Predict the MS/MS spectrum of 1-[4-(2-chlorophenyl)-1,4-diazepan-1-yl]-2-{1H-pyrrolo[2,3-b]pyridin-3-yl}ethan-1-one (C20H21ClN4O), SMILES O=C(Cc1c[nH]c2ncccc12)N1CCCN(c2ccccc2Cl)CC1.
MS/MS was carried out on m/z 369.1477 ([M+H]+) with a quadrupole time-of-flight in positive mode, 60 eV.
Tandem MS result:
strong (>30%): 131.061 [C8H7N2+]
medium (5-30%): 104.050 [C7H6N+] 159.056 [C9H7N2O+]
weak (<5%): 133.077 [C8H9N2+] 140.027 [C7H7ClN+]
